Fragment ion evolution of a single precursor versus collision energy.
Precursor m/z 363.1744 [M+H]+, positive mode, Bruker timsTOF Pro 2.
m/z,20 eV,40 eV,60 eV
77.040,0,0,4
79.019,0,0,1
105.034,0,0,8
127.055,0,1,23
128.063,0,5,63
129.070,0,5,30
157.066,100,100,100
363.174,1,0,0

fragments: 157.066 C11H9O+, 129.070 C10H9+, 128.063 C10H8+, 127.055 C10H7+
formula: C19H26N2O3S
smiles: CN(CC1CCCN(Cc2ccc(-c3ccccc3)o2)C1)S(C)(=O)=O
